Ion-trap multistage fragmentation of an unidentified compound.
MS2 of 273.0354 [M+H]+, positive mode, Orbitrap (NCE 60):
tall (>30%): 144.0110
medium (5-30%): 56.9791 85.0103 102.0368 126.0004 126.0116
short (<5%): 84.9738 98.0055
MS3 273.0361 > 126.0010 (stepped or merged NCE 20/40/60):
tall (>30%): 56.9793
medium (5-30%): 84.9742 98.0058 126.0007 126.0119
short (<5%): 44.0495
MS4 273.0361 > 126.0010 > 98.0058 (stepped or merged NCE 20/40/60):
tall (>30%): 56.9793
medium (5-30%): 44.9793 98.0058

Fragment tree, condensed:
C10H13N2O3S2+ -(C5H9NO2S)-> C5H4NOS+ -(CO)-> C4H4NS+
Question: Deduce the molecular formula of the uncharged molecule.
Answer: C10H12N2O3S2
Question: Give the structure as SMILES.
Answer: Cc1nc(C(=O)NC2(C(=O)O)CCSC2)cs1
Question: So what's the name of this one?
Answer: 3-(2-Methylthiazole-4-carboxamido)tetrahydrothiophene-3-carboxylic acid
